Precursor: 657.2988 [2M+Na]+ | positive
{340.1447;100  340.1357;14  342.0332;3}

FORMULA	C17H20FN3O2
INSTRUMENT	Bruker timsTOF Pro 2
COLLISION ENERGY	40 eV
CCS	235.1
